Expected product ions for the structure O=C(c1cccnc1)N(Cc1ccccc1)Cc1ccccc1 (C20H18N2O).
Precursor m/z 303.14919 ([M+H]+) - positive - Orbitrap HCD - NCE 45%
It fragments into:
**Tall (over 30%)** 108.04389 [C6H6NO+] 91.05377 [C7H7+]
**Medium (5 to 30%)** 196.11191 [C14H14N+] 106.06468 [C7H8N+] 80.04901 [C5H6N+]
**Short (up to 5%)** 303.15010 [C20H19N2O+] 211.08658 [C13H11N2O+] 133.03916 [C7H5N2O+] 79.04123 [C5H5N+]
